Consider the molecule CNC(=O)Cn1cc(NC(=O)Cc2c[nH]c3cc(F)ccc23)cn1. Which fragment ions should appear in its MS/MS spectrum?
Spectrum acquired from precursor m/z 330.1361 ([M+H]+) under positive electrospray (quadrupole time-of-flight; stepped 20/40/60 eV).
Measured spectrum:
mass_to_charge = [148.0562, 330.1377, 122.0352, 155.0940, 271.0998, 181.0721, 96.0557, 128.0498]
RelativeIntensity = [100, 59, 33, 30, 17, 15, 10, 5]
assignment = ["C9H7FN+", "C16H17FN5O2+", "C5H4N3O+", "", "C14H12FN4O+", "C7H9N4O2+", "C4H6N3+", "C9H6N+"]
CCS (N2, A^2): 183.5
